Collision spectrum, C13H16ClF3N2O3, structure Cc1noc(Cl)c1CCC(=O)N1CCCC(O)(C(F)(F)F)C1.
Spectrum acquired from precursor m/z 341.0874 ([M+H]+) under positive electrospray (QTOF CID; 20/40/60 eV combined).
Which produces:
major at m/z 112.040, 152.069 [C6H9F3N+], 170.079 [C6H11F3NO+], 305.112 [C13H16F3N2O3+], 341.088 [C13H17ClF3N2O3+].
moderate at m/z 96.045 [C5H6NO+], 124.037 [C4H5F3N+], 130.006 [C5H5ClNO+], 154.051, 194.079 [C8H11F3NO+], 206.079 [C9H11F3NO+], 263.101 [C11H14F3N2O2+].
CCS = 167.6
